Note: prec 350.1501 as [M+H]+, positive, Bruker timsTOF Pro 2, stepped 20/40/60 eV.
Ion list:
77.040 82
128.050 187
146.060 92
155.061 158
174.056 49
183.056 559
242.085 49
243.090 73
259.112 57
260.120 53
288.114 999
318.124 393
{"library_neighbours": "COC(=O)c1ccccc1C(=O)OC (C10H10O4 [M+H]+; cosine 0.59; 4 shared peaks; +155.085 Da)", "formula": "C20H19N3O3", "smiles": "c1ccc(-n2ncc(C(=O)Nc3ccc4c(c3)COC4)c2COC)cc1"}
